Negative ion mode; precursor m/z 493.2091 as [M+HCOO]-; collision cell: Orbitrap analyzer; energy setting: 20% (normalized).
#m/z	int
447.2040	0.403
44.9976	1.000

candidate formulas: C23H36ClF2O2P (-0.1 ppm), C25H28N4O4 (-0.4 ppm), C17H33Cl2F3N6 (+2.9 ppm), C23H33N2O5P (-4.0 ppm); 83 CHNOPSFCl formulas within 5 ppm
formula: C25H28N4O4
smiles: COc1ccc(-n2nc(N3CCCC(C(=O)NCc4cccc(OC)c4)C3)ccc2=O)cc1
name: 1-[1-(4-METHOXYPHENYL)-6-OXO-1,6-DIHYDROPYRIDAZIN-3-YL]-N-[(3-METHOXYPHENYL)METHYL]PIPERIDINE-3-CARBOXAMIDE
